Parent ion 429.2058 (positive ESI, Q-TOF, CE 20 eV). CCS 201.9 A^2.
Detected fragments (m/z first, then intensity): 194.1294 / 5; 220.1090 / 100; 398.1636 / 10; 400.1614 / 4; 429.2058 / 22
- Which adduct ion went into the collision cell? [M+H]+
- Possible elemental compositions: C20H29F5O4 (-0.2 ppm), C23H29ClN4O2 (+1.4 ppm), C15H30F2N6O4S (-7.5 ppm); 126 CHNOPSFCl formulas within 10 ppm
- Which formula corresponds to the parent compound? C23H29ClN4O2
- Assigned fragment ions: 398.1636 C22H25ClN3O2+; 220.1090 C11H14N3O2+; 194.1294 C10H16N3O+
- Which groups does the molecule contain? amide, lactam, benzene ring, pyrazole, aryl chloride
- Write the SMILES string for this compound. CN1C(=O)CCC(C(=O)NCC2(c3cccc(Cl)c3)CCCC2)C1c1cnn(C)c1
